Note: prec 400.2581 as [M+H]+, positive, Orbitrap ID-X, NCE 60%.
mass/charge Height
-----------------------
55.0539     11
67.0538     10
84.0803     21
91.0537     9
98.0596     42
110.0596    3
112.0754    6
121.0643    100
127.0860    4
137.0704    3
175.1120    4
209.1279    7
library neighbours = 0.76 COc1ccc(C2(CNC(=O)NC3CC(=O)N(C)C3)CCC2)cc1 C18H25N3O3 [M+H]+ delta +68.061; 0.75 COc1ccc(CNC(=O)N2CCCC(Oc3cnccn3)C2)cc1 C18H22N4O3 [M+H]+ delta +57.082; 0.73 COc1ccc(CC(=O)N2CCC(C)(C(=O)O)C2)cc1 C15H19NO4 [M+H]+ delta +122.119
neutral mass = 399.2522
formula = C23H33N3O3
fragments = 121.0643 C8H9O+, 98.0596 C5H8NO+, 84.0803 C5H10N+, 67.0538 C5H7+, 55.0539 C4H7+
smiles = COc1cccc(CC(NC(=O)C2CCCN(C(=O)N3CCCC3)C2)C2CC2)c1
